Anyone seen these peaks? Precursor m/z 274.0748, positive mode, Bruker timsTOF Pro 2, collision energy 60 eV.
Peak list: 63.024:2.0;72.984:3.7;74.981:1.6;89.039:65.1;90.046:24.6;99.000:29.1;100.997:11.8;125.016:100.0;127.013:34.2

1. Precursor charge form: [M+H]+
2. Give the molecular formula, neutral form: C14H12ClN3O
3. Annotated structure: Cc1nn(Cc2ccc(Cl)cc2)c(=O)c(C#N)c1C
4. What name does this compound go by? 2-[(4-chlorophenyl)methyl]-5,6-dimethyl-3-oxo-2,3-dihydropyridazine-4-carbonitrile
